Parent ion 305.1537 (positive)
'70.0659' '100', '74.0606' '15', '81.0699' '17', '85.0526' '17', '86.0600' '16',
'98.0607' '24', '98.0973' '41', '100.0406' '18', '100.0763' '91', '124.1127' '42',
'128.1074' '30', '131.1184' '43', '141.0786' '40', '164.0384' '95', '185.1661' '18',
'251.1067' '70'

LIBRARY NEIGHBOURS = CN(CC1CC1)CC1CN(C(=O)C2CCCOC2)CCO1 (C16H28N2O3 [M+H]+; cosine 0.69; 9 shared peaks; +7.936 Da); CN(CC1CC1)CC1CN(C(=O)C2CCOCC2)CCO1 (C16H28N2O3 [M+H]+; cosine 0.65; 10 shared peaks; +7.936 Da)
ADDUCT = [M+H]+
FORMULA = C13H24N2O4S
FRAGMENTS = 164.0384 C5H10NO3S+; 100.0763 C5H10NO+; 70.0659 C4H8N+
NAME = 1-(2-{[(cyclopropylmethyl)(methyl)amino]methyl}morpholin-4-yl)-2-methanesulfonylethan-1-one
SMILES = CN(CC1CC1)CC1CN(C(=O)CS(C)(=O)=O)CCO1
INSTRUMENT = Bruker timsTOF Pro 2
COLLISION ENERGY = 40 eV
CCS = 163.3
